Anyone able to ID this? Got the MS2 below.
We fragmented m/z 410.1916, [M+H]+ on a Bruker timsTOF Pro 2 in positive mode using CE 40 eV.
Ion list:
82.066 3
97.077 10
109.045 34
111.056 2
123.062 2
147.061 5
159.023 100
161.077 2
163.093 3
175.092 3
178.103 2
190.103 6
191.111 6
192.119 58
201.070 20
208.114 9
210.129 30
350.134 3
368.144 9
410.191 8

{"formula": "C20H28FN3O3S", "groups": "alcohol, sulfonamide, benzene ring, pyrrolidine, pyrazole, aryl fluoride", "smiles": "Cc1nn(C(C)C)c(C)c1S(=O)(=O)N1CCC(CO)(Cc2ccc(F)cc2)C1", "name": "(1-{[3,5-dimethyl-1-(propan-2-yl)-1H-pyrazol-4-yl]sulfonyl}-3-[(4-fluorophenyl)methyl]pyrrolidin-3-yl)methanol"}
